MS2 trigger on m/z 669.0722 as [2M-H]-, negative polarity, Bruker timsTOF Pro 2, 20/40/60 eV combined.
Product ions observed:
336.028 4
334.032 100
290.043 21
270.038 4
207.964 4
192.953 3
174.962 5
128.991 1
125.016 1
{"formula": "C13H15ClFNO4S", "smiles": "c1(S(=O)(=O)N2CCC(C(=O)O)CC2C)cccc(Cl)c1F"}
